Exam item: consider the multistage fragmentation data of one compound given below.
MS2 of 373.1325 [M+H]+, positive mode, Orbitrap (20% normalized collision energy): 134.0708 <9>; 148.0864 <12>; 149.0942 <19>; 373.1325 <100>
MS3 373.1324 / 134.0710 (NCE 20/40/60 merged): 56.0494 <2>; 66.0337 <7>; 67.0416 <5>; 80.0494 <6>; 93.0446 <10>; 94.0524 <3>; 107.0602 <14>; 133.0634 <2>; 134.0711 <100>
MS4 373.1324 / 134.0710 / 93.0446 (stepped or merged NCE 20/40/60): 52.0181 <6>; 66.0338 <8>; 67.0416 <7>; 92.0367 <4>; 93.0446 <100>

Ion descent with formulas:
C18H21N4O3S+, minus C11H13NO3S gives C7H8N3+, minus C2H3N gives C5H5N2+
FORMULA: C18H20N4O3S
SMILES: Cc1ncc(NS(=O)(=O)c2ccc3c(c2)CCCC(=O)N3)c(C2CC2)n1
